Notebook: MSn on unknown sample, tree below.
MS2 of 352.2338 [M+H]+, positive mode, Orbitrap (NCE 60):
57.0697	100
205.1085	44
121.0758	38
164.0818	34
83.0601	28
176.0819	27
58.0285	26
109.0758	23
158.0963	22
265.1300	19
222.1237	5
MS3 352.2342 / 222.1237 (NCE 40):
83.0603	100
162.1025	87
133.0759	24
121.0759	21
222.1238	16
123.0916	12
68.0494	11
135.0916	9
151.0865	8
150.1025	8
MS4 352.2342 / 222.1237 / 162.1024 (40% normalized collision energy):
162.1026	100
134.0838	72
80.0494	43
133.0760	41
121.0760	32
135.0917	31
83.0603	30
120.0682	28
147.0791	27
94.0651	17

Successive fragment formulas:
C17H30N5O3+, minus C6H14N2O gives C11H16N3O2+, minus C2H4O2 gives C9H12N3+
formula	C17H29N5O3
smiles	COCC(=O)NC1CN(C(=O)N(C)CC(C)C)CC1c1nccn1C
